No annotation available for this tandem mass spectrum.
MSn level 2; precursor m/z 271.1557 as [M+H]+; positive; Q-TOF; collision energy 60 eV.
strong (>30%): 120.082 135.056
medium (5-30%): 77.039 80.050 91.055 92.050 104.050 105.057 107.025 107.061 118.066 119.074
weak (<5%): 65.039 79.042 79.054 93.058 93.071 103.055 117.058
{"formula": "C15H18N4O", "smiles": "Cc1cnccc1CCNC(=O)c1cn2c(n1)CCC2"}
